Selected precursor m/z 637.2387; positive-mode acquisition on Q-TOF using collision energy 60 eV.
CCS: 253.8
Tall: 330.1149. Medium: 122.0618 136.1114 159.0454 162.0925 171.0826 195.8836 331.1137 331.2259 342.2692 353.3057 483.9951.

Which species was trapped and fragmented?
[2M+Na]+
So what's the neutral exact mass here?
307.1242
Which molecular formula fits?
C16H21NO3S
Best-matching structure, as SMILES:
CCOc1ccc(S(=O)(=O)NCC(C)C)c2ccccc12
Molecule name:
4-ethoxy-N-(2-methylpropyl)naphthalene-1-sulfonamide
